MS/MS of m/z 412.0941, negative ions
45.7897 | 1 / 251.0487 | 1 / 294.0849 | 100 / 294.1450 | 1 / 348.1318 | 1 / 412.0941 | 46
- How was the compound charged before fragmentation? [M-H]-
- Formulas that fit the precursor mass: C13H13F2N9O5 (+1.5 ppm), C18H18F3N3O3S (-1.7 ppm), C13H21F6N3OS2 (-4.0 ppm), C16H12FN9O4 (+4.2 ppm); 104 CHNOPSFCl formulas within 5 ppm
- Give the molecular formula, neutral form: C18H18F3N3O3S
- Propose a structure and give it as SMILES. O=C(Nc1ccccc1C(F)(F)F)c1c2c(nn1C1CCS(=O)(=O)C1)CCC2
- Instrument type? Orbitrap ID-X
- CE: 20% (normalized)
